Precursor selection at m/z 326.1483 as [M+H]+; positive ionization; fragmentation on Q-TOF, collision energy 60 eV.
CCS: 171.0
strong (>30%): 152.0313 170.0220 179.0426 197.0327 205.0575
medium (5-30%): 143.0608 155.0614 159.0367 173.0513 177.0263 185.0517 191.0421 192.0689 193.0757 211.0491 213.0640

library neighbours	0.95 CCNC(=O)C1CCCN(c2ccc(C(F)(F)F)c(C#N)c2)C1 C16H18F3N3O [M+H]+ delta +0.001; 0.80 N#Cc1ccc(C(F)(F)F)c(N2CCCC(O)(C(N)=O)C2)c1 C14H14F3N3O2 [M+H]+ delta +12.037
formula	C16H18F3N3O
fragments	205.0575 C11H7F2N2+, 197.0327 C9H4F3N2+, 170.0220 C8H3F3N+
smiles	CCNC(=O)C1CCCN(c2ccc(C#N)cc2C(F)(F)F)C1
name	1-[4-cyano-2-(trifluoromethyl)phenyl]-N-ethylpiperidine-3-carboxamide
